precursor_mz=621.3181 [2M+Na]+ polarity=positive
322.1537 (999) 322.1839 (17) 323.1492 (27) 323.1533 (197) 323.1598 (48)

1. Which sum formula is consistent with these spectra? C17H21N3O2
2. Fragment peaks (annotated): 322.1537 C17H21N3NaO2+
3. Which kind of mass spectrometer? Bruker timsTOF Pro 2
4. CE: 20 eV
5. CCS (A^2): 253.8
